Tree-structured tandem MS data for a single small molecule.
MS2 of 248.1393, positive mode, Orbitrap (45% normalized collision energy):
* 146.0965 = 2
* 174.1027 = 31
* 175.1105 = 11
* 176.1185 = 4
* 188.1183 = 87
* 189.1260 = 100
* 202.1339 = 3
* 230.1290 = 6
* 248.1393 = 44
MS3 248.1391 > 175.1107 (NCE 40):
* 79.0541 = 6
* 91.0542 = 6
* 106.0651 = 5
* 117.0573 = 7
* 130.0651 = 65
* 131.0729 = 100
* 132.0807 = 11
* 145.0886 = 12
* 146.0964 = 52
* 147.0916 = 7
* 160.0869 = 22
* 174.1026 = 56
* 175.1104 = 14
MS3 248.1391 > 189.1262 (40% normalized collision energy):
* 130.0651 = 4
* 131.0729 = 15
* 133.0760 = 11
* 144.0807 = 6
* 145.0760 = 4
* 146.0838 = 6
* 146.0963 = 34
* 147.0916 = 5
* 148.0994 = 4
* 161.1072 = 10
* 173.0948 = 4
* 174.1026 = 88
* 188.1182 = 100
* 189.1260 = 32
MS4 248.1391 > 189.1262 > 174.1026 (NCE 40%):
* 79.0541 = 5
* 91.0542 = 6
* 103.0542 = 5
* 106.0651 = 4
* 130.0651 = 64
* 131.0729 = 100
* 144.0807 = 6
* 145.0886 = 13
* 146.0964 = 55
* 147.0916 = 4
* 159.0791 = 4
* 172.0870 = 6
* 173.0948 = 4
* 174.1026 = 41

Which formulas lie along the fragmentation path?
C13H18N3O2+ -(C2H3O2)-> C11H15N3+ -(CH3)-> C10H12N3+
Which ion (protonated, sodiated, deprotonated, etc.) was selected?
[M+H]+
Deduce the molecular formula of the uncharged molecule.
C13H17N3O2
Report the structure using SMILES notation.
Cc1nc2c(c(C)nn2C)c(C)c1CCC(=O)O
Assigned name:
3-{tetramethyl-1H-pyrazolo[3,4-b]pyridin-5-yl}propanoic acid
